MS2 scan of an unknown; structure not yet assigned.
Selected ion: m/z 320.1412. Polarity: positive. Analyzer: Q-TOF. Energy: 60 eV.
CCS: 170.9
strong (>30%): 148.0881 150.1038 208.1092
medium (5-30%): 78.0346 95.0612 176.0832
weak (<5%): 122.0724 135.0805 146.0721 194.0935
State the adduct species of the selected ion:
[M+H]+
Any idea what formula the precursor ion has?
C16H19FN3O3+
Identify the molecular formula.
C16H18FN3O3
double_bond_equivalents:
9
Any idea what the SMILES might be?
COC(=O)C1CCn2c(nnc2C(C)Oc2ccccc2F)C1
